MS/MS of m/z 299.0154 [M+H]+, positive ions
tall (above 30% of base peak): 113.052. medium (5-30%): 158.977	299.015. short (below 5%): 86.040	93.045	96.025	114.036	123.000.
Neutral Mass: 298.0076
Candidate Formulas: C9H4F2N6O2S (-1.1 ppm), C13H9Cl2FN2O (+1.8 ppm), C10H8FN4O2PS (-2.8 ppm), C5H13Cl2FN4O3S (+4.0 ppm), C13H11ClO4S (+4.9 ppm); 77 CHNOPSFCl formulas within 10 ppm
Formula: C13H9Cl2FN2O
Fragments: 113.052 C5H6FN2+; 96.025 C5H3FN+
Smiles: O=C(Cc1ccc(Cl)c(Cl)c1)Nc1ccncc1F
Instrument: Bruker timsTOF Pro 2
Collision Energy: stepped 20/40/60 eV
Ccs: 167.6
